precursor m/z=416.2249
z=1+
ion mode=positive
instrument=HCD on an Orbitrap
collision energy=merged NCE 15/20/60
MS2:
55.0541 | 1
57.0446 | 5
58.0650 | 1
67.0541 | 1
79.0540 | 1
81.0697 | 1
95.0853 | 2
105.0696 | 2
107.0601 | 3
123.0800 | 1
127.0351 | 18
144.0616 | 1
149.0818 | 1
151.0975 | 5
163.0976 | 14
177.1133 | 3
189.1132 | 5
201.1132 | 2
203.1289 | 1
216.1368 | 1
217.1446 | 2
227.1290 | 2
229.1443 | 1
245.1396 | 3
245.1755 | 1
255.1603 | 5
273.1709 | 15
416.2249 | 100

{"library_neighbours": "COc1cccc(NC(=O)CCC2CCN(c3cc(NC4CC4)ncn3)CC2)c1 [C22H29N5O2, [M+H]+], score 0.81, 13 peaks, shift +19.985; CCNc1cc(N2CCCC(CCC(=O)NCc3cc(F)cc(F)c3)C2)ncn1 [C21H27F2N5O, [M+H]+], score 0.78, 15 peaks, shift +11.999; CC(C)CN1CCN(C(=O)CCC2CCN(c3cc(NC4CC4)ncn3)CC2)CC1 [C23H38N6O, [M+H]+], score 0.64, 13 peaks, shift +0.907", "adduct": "[M+H]+", "neutral_mass": "415.2184", "candidate_formulas": "C16H29N7O6 (-0.7 ppm), C19H34ClN5OS (+0.9 ppm), C22H27F2N5O (-1.8 ppm), C14H29ClF3N9 (-2.5 ppm); 37 CHNOPSFCl formulas within 5 ppm", "formula": "C22H27F2N5O", "groups": "amide; benzene ring; piperidine; pyrimidine; aryl fluoride", "smiles": "C(CC(=O)NCc1cc(F)ccc1F)C1CCN(c2cc(NC3CC3)ncn2)CC1", "name": "3-{1-[6-(CYCLOPROPYLAMINO)PYRIMIDIN-4-YL]PIPERIDIN-4-YL}-N-[(2,5-DIFLUOROPHENYL)METHYL]PROPANAMIDE"}
